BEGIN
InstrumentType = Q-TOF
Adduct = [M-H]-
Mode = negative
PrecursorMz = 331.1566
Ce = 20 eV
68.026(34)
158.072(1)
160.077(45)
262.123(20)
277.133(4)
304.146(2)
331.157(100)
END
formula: C20H20N4O
fragments: 262.123 C18H16NO-; 160.077 C10H10NO-; 68.026 C2H2N3-
groups: amide; benzene ring
smiles: C1(c2ccccc2)CC1C(=O)NCc1ccccc1Cn1cncn1
